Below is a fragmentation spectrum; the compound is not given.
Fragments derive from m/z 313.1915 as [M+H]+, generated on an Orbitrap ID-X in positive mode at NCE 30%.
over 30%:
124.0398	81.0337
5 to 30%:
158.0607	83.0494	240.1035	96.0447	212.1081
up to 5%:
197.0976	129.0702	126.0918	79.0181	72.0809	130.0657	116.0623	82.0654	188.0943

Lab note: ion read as [M+H]+, so M = 313.1915 - 1.0073 = 312.1842 Da.
Filtering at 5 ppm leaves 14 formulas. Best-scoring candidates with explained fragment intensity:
C11H26ClFN6O +0.5 ppm, 49%
C19H24N2O2 +1.4 ppm, 100%
C16H25FN2O3 -2.2 ppm, 88%
C17H29O3P -3.9 ppm, 36%
C18H29ClO2 -4.4 ppm, 35%
Formula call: C19H24N2O2 | +1.4 ppm | RDBE 9
Proposed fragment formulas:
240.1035 C15H14NO2+, loss of diethylamine (C4H11N)
212.1081 C14H14NO+, loss of C5H11NO
158.0607 C10H8NO+, loss of C9H17NO
124.0398 C6H6NO2+, loss of C13H19N
96.0447 C5H6NO+, loss of C14H19NO
83.0494 C5H7O+, loss of C14H18N2O
81.0337 C5H5O+, loss of C14H20N2O
Annotation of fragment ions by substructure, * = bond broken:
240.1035 *Cc1ccc(C(=O)NC2Cc3ccccc3C2)o1
158.0607 *C(=O)NC1Cc2ccccc2C1
124.0398 *Cc1ccc(C(=O)N*)o1
83.0494 *Cc1ccc(*)o1
All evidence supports C19H24N2O2 with the connectivity CCN(CC)Cc1ccc(C(=O)NC2Cc3ccccc3C2)o1.
